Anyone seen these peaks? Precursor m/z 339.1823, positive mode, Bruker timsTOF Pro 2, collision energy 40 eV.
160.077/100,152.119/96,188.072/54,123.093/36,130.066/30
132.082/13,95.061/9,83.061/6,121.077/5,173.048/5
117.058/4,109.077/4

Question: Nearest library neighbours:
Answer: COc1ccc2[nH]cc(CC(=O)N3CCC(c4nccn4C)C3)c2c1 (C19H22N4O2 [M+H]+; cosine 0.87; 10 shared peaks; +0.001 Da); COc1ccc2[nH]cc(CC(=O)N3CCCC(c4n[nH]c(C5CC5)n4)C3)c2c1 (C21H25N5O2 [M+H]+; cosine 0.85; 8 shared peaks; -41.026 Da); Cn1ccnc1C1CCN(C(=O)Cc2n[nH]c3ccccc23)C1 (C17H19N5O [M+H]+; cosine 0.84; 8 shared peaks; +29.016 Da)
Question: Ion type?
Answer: [M+H]+
Question: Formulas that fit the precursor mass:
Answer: C19H22N4O2 (+2.2 ppm), C16H26N4O2S (-7.8 ppm), C17H32Cl2O2 (-8.6 ppm); 38 CHNOPSFCl formulas within 10 ppm
Question: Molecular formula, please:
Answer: C19H22N4O2
Question: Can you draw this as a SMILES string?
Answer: COc1cccc2[nH]cc(CC(=O)N3CCC(c4nccn4C)C3)c12
Question: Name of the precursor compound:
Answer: 2-(4-methoxy-1H-indol-3-yl)-1-[3-(1-methyl-1H-imidazol-2-yl)pyrrolidin-1-yl]ethan-1-one
